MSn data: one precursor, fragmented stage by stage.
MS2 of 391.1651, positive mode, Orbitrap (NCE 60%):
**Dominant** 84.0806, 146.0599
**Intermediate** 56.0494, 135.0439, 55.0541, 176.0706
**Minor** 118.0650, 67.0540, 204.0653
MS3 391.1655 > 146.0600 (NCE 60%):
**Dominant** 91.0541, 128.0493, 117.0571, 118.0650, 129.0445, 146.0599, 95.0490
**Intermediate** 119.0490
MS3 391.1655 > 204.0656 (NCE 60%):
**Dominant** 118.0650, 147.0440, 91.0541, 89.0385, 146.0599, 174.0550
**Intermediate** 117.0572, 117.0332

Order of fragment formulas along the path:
C23H23N2O4+ -(C14H15NO3)-> C9H8NO+
C23H23N2O4+ -(C12H13NO)-> C11H10NO3+
The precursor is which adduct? [M+H]+. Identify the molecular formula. C23H22N2O4. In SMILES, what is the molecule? O=C(Cc1ccc2c(c1)OCO2)N1CCC(Oc2cccc3cccnc23)CC1.
